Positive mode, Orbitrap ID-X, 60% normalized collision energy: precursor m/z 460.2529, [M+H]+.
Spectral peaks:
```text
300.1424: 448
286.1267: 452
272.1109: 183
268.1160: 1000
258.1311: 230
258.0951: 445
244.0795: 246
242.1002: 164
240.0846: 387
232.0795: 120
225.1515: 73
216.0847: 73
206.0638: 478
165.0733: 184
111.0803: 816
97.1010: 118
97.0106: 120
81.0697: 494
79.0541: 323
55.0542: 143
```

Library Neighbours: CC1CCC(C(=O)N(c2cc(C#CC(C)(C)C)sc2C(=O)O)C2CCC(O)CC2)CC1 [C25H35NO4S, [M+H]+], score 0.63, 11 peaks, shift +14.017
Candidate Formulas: C21H40F3NO2S2 (+0.8 ppm), C20H39F2NO6S (-2.2 ppm), C26H37NO4S (+2.8 ppm); 51 CHNOPSFCl formulas within 5 ppm
Formula: C26H37NO4S
Precursor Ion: C26H38NO4S+
Fragments: 286.1267 C17H20NOS+, 268.1160 C17H18NS+, 206.0638 C11H12NOS+, 111.0803 C7H11O+, 81.0697 C6H9+
Rdbe: 9
Smiles: COC1CCC(N(C(=O)C2CCC(C)CC2)c2cc(C3=CCCCC3)sc2C(=O)O)CC1
